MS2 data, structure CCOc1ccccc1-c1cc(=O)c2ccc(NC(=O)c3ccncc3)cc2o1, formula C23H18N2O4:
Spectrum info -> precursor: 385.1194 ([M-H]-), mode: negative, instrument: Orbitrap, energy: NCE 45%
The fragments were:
385.1182(40)[C23H17N2O4-] 357.0860(6)[C21H13N2O4-] 356.0787(14)[C21H12N2O4-] 355.0711(35)[C21H11N2O4-] 328.0834(3)[C20H12N2O3-] 327.0769(3)[C20H11N2O3-] 306.0757(4)[C18H12NO4-] 301.0731(4) 278.0446(100)[C16H8NO4-] 250.0492(2)[C15H8NO3-] 41.9980(5)[CNO-]
